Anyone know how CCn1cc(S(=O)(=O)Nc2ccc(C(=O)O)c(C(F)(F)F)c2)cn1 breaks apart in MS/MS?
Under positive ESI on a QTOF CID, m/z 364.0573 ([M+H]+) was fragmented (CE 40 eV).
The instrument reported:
159.023 ... 100
96.068 ... 29
227.976 ... 8
111.055 ... 7
130.991 ... 6
161.018 ... 6
166.030 ... 6
188.033 ... 4
95.061 ... 3
324.046 ... 3
81.045 ... 2
205.035 ... 2
Ion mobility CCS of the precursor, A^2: 176.0
